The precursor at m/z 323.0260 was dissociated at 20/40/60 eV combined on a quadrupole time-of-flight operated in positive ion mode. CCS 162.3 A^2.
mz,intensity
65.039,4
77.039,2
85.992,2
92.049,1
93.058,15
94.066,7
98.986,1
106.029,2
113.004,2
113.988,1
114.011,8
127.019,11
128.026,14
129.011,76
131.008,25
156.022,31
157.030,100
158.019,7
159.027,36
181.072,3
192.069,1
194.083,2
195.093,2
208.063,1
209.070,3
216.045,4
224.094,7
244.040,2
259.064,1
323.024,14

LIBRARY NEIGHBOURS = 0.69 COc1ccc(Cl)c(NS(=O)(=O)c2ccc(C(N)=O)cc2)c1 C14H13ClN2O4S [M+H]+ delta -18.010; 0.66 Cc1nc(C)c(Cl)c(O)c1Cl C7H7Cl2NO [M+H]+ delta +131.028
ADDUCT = [M+H]+
CANDIDATE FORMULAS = C11H12ClFN2O4S (-1.0 ppm), C9H8F2N4O5S (+1.2 ppm), C14H11ClN2O3S (+2.6 ppm), C10H15ClF3O2PS (+5.0 ppm), C10H9F2N2O6P (+6.5 ppm); 108 CHNOPSFCl formulas within 10 ppm
FORMULA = C14H11ClN2O3S
FRAGMENTS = 156.022 C7H7ClNO+; 128.026 C6H7ClN+; 114.011 C5H5ClN+; 94.066 C6H8N+; 93.058 C6H7N+
SMILES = COc1ccc(Cl)c(NS(=O)(=O)c2ccccc2C#N)c1
